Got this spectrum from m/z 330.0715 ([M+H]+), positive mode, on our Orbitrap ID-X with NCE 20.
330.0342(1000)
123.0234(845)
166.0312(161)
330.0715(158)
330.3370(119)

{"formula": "C16H12FN3O2S"}
